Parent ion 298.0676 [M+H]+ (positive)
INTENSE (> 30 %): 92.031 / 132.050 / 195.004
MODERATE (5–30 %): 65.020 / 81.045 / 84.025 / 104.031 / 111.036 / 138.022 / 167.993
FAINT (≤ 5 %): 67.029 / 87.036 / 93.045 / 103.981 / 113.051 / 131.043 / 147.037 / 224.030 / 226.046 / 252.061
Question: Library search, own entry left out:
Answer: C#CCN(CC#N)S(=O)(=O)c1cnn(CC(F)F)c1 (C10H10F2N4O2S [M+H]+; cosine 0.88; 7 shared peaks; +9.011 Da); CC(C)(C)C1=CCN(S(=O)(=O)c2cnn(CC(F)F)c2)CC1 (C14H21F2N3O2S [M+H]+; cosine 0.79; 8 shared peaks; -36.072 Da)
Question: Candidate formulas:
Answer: C12H12F5NS (-2.5 ppm), C9H13F2N3O4S (+2.8 ppm), C7H10F3N7OS (-5.5 ppm), C11H12ClN5O3 (-8.6 ppm), C9H16ClF4NOS (+8.7 ppm); 56 CHNOPSFCl formulas within 10 ppm
Question: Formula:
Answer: C9H13F2N3O4S
Question: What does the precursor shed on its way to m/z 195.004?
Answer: C4H9NO2
Question: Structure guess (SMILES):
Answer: CC(C(=O)O)N(C)S(=O)(=O)c1cnn(CC(F)F)c1
Question: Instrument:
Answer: Bruker timsTOF Pro 2
Question: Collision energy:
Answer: 40 eV
Question: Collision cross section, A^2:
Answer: 161.8
